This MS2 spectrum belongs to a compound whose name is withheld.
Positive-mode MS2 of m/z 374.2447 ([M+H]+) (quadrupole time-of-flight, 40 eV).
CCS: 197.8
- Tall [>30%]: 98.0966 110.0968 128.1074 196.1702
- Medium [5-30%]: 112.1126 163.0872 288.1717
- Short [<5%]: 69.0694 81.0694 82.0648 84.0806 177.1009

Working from [M+H]+: M = 374.2447 - 1.0073 = 373.2374 Da.
formula_candidates=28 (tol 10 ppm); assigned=C21H31N3O3; error=+2.4 ppm; rdbe=8
The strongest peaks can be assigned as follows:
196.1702 C12H22NO+, loss of C9H10N2O2
163.0872 C9H11N2O+, loss of C12H21NO2
128.1074 C7H14NO+, loss of C14H18N2O2
110.0968 C7H12N+, loss of C14H20N2O3
98.0966 C6H12N+, loss of C15H20N2O3
Fragment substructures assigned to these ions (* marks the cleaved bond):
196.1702 *C(C)N1CCC(OC2CCCC2)CC1
128.1074 *OC1CCN(C(*)C)CC1
110.0968 *C1CCN(C(*)C)CC1
The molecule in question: 3-{2-[4-(cyclopentyloxy)piperidin-1-yl]propanamido}-N-methylbenzamide (C21H31N3O3), SMILES c1ccc(NC(=O)C(C)N2CCC(OC3CCCC3)CC2)cc1C(=O)NC.
